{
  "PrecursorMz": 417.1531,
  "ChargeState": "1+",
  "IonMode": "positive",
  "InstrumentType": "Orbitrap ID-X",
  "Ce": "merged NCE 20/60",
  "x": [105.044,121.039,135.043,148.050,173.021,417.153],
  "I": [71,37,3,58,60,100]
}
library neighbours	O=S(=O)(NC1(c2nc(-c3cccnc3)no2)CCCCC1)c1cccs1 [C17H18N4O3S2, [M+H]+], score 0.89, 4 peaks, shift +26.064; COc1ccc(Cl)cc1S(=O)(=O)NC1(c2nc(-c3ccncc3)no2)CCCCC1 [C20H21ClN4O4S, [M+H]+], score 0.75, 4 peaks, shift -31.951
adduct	[M+H]+
formula	C21H19F3N4O2
name	N-{1-[3-(pyridin-4-yl)-1,2,4-oxadiazol-5-yl]cyclohexyl}-4-(trifluoromethyl)benzamide
smiles	O=C(NC1(c2nc(-c3ccncc3)no2)CCCCC1)c1ccc(C(F)(F)F)cc1
